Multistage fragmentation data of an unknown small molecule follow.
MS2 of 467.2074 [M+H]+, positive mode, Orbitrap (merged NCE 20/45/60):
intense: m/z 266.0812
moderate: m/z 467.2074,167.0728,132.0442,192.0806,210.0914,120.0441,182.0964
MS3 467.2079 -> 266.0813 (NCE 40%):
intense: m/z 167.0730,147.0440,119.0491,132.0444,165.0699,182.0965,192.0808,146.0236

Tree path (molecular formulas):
C28H27N4O3+ -(C12H15N3)-> C16H12NO3+
Formula: C28H26N4O3
Smiles: O=C(Nc1cccc(C(=O)N2CCC(c3c[nH]c4ncccc34)CC2)c1)C1Cc2ccccc2O1
